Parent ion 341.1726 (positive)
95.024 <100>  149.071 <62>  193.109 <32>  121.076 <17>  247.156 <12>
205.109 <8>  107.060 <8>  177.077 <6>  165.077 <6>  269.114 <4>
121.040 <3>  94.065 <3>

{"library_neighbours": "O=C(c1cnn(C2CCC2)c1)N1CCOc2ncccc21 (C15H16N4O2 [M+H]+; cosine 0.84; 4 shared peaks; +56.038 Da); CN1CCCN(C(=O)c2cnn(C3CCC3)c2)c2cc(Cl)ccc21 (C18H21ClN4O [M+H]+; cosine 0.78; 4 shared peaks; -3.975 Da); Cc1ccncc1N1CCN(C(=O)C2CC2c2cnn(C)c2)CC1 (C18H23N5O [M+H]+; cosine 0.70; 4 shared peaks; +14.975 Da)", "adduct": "[M+H]+", "candidate_formulas": "C19H23F3O2 (+0.9 ppm), C17H20N6O2 (+1.6 ppm), C13H28N2O6S (-4.4 ppm); 49 CHNOPSFCl formulas within 10 ppm", "formula": "C17H20N6O2", "fragments": "193.109 C9H13N4O+, 149.071 C8H9N2O+, 95.024 C4H3N2O+", "rdbe": "11", "smiles": "CCn1c(C)cc2[nH]nc(NC(=O)c3ccnn3C3CCC3)c2c1=O", "instrument": "Bruker timsTOF Pro 2", "collision_energy": "40 eV", "ccs": "183.7"}
